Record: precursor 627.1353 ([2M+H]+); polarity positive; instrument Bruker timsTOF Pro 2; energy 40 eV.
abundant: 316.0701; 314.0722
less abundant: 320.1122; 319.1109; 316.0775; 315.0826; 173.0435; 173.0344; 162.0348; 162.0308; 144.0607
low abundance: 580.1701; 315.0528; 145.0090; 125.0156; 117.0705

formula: C13H16ClN3O2S
smiles: CCC(NS(=O)(=O)c1cnn(C)c1)c1cccc(Cl)c1
